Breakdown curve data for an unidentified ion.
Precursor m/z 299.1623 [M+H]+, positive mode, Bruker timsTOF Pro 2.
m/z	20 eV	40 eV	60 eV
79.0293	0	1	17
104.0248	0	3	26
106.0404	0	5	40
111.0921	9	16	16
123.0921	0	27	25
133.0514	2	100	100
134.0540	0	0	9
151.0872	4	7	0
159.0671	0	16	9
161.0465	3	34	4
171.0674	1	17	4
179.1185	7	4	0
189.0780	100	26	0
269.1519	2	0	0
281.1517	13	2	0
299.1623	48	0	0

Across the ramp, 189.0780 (C9H9N4O+) is the base peak at the low end and 133.0514 (C6H5N4+) at the high end.
{"fragments": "281.1517 C15H17N6+, 189.0780 C9H9N4O+, 171.0674 C9H7N4+, 161.0465 C7H5N4O+, 159.0671 C8H7N4+, 133.0514 C6H5N4+, 123.0921 C7H11N2+, 111.0921 C6H11N2+", "formula": "C15H18N6O", "smiles": "n1(C)nc(C)c(C2OCCC2Nc2nccc(C#N)n2)c1C", "name": "2-{[(2R,3S)-2-(1,3,5-trimethyl-1H-pyrazol-4-yl)oxolan-3-yl]amino}pyrimidine-4-carbonitrile"}
